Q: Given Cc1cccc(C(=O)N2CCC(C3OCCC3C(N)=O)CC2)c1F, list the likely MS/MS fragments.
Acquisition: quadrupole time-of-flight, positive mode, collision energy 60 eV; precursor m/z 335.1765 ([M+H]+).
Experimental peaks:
  83.0297 22
  89.0389 2
  109.0452 89
  137.0401 100
Ion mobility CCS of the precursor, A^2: 178.0
